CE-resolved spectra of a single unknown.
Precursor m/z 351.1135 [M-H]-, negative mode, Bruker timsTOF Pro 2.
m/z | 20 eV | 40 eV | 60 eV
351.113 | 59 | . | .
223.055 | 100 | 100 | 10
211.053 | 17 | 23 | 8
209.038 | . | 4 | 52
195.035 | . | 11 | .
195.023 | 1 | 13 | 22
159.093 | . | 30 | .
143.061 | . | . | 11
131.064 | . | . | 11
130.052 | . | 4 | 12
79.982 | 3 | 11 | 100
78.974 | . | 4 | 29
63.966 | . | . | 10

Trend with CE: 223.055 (C10H11N2O2S-) dominant early, 79.982 (H2NO2S-) dominant late.
fragments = 223.055 C10H11N2O2S-, 211.053 C9H11N2O2S-, 209.038 C9H9N2O2S-, 195.023 C8H7N2O2S-, 79.982 H2NO2S-, 78.974 HNO2S-
formula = C15H20N4O4S
smiles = N1(Cc2nc(C(C)OC)no2)CCCc2ccc(S(N)(=O)=O)cc21
